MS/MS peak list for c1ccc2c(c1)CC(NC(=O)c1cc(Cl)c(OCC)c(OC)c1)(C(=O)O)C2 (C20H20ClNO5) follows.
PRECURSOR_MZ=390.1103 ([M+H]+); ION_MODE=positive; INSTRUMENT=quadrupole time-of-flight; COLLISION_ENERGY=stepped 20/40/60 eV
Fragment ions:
129.011:75[C6H6ClO+] 132.082:64[C9H10N+] 141.983:44 157.006:160[C7H6ClO2+] 185.001:999[C8H6ClO3+] 213.033:936
